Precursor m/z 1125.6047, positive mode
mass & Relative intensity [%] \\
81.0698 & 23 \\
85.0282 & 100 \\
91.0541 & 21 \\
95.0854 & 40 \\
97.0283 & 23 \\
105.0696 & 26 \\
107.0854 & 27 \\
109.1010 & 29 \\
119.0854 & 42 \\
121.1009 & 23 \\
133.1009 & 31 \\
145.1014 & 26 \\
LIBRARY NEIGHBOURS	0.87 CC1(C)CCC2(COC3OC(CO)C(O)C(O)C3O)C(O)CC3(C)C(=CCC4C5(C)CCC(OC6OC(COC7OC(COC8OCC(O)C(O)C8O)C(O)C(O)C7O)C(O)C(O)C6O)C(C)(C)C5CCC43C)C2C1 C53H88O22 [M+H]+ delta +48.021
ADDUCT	[M+H]+
FORMULA	C54H92O24
CLASS	Steroidal glycosides
NP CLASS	Terpenoids > Triterpenoids > Cucurbitane triterpenoids
NAME	Mogroside IV-A
SMILES	C(O)C1OC(OCC2OC(OC(CCC(C)C3CCC4(C)C5CC=C6C(CCC(OC7OC(COC8OC(CO)C(O)C(O)C8O)C(O)C(O)C7O)C6(C)C)C5(C)C(O)CC34C)C(C)(C)O)C(O)C(O)C2O)C(O)C(O)C1O
MAIN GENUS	Siraitia
INSTRUMENT	Orbitrap ID-X
COLLISION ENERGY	60% (normalized)
